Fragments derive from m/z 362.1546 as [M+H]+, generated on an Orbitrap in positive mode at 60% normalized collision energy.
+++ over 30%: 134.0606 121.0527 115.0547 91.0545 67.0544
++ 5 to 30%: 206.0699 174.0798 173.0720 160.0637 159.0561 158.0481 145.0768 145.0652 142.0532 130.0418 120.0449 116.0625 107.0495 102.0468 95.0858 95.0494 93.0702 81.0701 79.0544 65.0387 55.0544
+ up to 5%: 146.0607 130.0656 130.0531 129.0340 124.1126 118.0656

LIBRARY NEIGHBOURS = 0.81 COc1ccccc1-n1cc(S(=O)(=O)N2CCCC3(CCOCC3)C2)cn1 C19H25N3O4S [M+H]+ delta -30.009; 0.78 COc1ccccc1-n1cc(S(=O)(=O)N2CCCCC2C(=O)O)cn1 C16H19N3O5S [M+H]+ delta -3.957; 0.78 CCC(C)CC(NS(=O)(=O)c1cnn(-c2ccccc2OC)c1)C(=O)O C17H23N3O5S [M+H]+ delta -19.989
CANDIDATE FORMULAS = C15H30ClF2NS2 (-0.8 ppm), C18H23N3O3S (+3.6 ppm), C20H21F2NO3 (-4.5 ppm), C17H25ClFNO4 (+4.7 ppm); 37 CHNOPSFCl formulas within 5 ppm
FORMULA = C18H23N3O3S
GROUPS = methoxy, sulfonamide, benzene ring, pyrazole
SMILES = COc1ccccc1-n1cc(S(=O)(=O)N2CC3(CCCCC3)C2)cn1
NAME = 2-{[1-(2-methoxyphenyl)-1H-pyrazol-4-yl]sulfonyl}-2-azaspiro[3.5]nonane
